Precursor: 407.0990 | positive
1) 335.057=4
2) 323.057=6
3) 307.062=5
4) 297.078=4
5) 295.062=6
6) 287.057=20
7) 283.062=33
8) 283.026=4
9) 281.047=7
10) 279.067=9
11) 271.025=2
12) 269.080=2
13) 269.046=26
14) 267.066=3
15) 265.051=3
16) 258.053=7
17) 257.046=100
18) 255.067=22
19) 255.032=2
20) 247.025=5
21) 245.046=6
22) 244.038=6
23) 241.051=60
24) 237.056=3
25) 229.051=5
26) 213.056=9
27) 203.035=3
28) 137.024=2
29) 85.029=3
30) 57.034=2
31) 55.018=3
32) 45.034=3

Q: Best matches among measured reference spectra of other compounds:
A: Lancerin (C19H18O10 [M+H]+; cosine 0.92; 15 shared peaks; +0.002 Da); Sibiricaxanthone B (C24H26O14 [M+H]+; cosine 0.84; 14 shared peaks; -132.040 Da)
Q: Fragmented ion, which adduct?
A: [M+H]+
Q: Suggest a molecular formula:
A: C19H18O10
Q: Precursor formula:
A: C19H19O10+
Q: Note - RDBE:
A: 11
Q: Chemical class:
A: Benzopyrans
Q: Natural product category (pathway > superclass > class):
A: Shikimates and Phenylpropanoids / Xanthones
Q: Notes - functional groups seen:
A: phenol, alcohol, benzene ring
Q: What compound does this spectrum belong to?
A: Neolancerin
Q: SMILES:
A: O=c1c2cc(O)ccc2oc2cc(O)c(C3OC(CO)C(O)C(O)C3O)c(O)c12
Q: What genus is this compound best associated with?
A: Hypericum
Q: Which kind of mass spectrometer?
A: Orbitrap ID-X
Q: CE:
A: 60% (normalized)
